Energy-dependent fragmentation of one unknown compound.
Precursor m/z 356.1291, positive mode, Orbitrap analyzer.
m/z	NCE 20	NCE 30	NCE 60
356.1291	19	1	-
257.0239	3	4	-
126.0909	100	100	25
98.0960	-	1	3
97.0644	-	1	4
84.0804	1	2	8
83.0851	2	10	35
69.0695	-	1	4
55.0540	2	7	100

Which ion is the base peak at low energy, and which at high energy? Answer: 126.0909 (C7H12NO+) and 55.0540 (C4H7+), respectively.
- Ionization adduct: [M+H]+
- Fragment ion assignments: 126.0909 C7H12NO+, 83.0851 C6H11+, 55.0540 C4H7+
- Composition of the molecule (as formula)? C17H23Cl2N3O
- In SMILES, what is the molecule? CC1CCN(C(=O)N2CCN(c3cc(Cl)ccc3Cl)CC2)CC1
